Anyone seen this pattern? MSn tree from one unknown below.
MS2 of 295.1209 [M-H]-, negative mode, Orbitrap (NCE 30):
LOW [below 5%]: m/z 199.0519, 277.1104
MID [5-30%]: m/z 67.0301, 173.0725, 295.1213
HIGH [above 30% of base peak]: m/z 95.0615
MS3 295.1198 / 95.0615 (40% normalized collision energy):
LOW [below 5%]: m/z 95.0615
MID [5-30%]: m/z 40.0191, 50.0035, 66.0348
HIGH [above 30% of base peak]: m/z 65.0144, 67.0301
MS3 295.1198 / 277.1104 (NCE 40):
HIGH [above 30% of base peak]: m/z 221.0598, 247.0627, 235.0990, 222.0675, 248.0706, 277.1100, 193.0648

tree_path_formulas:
C16H15N4O2-, minus C11H8N2O2 gives C5H7N2-
C16H15N4O2-, minus H2O gives C16H13N4O-
Question: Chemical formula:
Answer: C16H16N4O2
Question: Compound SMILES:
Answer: c1coc(-c2ccc(C)c(NC(=O)c3cnn(CC)c3)c2)n1
